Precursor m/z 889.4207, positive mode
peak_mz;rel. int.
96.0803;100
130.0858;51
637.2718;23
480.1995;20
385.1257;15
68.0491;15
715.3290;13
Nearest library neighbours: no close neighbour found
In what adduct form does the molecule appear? [M+H]+
Monoisotopic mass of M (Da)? 888.4134
Neutral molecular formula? C49H54F2N8O6
Major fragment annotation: 130.0858 C6H12NO2+
What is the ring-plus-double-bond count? 26
What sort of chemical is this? Benzenoids > Fluorenes
Substructure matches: amide; methoxy; carbamate; benzene ring; piperidine; pyrrolidine; imidazole
Which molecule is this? Ledipasvir
Top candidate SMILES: COC(=O)NC(C(=O)N1CC2(CC2)CC1c1ncc(-c2ccc3c(c2)C(F)(F)c2cc(-c4ccc5nc(C6C7CCC(C7)N6C(=O)C(NC(=O)OC)C(C)C)[nH]c5c4)ccc2-3)[nH]1)C(C)C
Which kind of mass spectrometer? Orbitrap ID-X
Energy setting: NCE 45%
